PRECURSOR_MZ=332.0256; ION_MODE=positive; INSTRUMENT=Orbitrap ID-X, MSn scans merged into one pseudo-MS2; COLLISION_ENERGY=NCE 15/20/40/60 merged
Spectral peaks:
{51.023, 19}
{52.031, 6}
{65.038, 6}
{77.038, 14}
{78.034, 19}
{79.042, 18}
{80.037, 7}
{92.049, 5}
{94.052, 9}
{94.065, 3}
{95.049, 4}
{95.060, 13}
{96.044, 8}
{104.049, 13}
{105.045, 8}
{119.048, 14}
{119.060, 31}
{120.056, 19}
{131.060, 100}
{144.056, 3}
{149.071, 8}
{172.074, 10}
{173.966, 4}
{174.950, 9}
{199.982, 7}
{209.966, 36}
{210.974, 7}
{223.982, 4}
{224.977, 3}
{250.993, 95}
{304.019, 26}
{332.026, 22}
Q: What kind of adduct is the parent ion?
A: [M+H]+
Q: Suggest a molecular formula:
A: C12H10BrN7
Q: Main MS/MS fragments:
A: 173.966 C4H5BrN3+, 80.037 C4H4N2+, 79.042 C5H5N+, 78.034 C5H4N+
Q: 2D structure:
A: n1(-c2ccncc2)cc(CNc2ncc(Br)cn2)nn1
